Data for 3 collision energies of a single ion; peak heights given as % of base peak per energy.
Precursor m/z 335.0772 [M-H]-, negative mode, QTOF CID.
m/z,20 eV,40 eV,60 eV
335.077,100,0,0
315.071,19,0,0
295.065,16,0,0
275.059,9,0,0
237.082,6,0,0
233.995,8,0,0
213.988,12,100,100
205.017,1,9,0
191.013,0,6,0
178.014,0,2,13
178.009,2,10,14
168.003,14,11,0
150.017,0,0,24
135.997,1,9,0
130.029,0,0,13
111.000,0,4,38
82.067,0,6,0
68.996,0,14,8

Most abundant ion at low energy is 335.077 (C14H15ClF3N2O2-); at high energy it is 213.988 (C9H3ClF2NO-).
FRAGMENTS: 315.071 C14H14ClF2N2O2-; 295.065 C14H13ClFN2O2-; 213.988 C9H3ClF2NO-; 178.014 C6H3F3NO2-; 178.009 C9H2F2NO-; 168.003 C8H4ClFN-; 150.017 C5H3F3NO-; 130.029 C8H4NO-
FORMULA: C14H16ClF3N2O2
SMILES: O=C(NC(c1ccc(Cl)cc1)C(F)(F)F)N1CCCC1CO
